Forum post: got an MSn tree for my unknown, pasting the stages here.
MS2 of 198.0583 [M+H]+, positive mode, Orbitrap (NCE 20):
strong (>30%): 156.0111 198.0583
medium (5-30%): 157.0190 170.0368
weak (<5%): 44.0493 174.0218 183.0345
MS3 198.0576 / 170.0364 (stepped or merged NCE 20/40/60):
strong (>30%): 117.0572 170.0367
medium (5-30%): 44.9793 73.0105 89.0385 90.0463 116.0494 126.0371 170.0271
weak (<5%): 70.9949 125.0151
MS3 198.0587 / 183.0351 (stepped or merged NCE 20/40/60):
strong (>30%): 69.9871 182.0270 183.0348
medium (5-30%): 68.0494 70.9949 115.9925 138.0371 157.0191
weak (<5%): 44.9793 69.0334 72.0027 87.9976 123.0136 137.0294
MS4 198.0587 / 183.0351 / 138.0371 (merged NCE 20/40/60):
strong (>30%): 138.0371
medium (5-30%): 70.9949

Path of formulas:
C9H12NO2S+, minus CH3 gives C8H9NO2S+, minus CHO2 gives C7H8NS+
- Deduce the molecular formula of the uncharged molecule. C9H11NO2S
- SMILES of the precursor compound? Cc1nc(CC2CC2)sc1C(=O)O
- Record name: 2-(cyclopropylmethyl)-4-methyl-1,3-thiazole-5-carboxylic acid
